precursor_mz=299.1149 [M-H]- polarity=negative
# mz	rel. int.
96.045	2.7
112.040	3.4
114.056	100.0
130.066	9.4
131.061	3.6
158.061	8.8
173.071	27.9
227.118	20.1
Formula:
C15H16N4O3
What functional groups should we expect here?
carboxylic acid; amide; benzene ring; pyrrolidine
Proposed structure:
Cc1cccc(-n2cc(C(=O)N3CCC(C(=O)O)C3)nn2)c1
Instrument:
Orbitrap ID-X
Which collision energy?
30% (normalized)
